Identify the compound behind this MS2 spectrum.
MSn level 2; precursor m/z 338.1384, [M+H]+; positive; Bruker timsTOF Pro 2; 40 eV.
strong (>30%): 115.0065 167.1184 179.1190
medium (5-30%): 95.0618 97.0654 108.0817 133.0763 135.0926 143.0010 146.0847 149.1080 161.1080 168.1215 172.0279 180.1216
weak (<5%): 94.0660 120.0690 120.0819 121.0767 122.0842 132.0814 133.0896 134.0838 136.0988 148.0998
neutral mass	337.1306
precursor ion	C15H21ClN5O2+
fragments	172.0279 C6H7ClN3O+, 167.1184 C9H15N2O+, 161.1080 C10H13N2+, 149.1080 C9H13N2+, 135.0926 C8H11N2+, 133.0763 C8H9N2+, 115.0065 C4H4ClN2+, 95.0618 C5H7N2+
formula	C15H20ClN5O2
rdbe	8
groups	amide, pyrazole, aryl chloride
smiles	c1cc(C2OCCCC2CNC(=O)Cn2cc(Cl)cn2)n(C)n1
